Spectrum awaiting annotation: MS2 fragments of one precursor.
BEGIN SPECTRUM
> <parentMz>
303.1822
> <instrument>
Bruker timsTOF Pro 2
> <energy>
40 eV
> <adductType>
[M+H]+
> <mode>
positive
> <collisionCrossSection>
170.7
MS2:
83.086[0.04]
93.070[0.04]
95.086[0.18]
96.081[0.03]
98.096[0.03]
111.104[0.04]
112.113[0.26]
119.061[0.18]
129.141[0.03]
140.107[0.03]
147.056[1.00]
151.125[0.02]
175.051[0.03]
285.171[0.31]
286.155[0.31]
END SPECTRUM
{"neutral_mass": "302.1743", "precursor_ion": "C16H23N4O2+", "fragments": "286.155 C16H20N3O2+; 285.171 C16H21N4O+; 147.056 C8H7N2O+", "neutral_losses": "H3N (ammonia) to 286.155; H2O (water) to 285.171", "formula": "C16H22N4O2", "rdbe": "8", "groups": "amide, primary amine, benzene ring, piperidine, imidazole", "smiles": "CC1CCCN(C(=O)Cn2c(=O)[nH]c3ccccc32)C1CN"}
